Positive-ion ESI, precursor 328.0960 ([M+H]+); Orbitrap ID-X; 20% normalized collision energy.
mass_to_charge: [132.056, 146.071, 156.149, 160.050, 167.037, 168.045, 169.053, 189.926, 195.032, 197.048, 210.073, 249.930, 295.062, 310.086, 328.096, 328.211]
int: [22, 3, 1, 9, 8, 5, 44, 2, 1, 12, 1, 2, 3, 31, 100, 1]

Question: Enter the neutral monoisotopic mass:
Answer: 327.0887
Question: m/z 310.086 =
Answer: C16H13ClN5+
Question: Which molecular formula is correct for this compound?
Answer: C16H14ClN5O
Question: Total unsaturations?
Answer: 12
Question: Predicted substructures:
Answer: amide, aniline nitrogen, benzene ring, aryl chloride
Question: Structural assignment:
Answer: CN(C)c1c(Cl)cccc1NC(=O)c1nnc2ccccc2n1
